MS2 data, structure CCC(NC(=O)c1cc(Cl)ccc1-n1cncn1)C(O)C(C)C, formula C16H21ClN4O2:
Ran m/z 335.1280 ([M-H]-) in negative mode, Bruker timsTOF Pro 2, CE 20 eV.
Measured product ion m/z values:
151.007 = 100% / 156.103 = 81% (C8H14NO2-) / 178.017 = 11% (C8H5ClN3-) / 308.116 = 3% /
335.129 = 64% (C16H20ClN4O2-)
CCS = 177.0
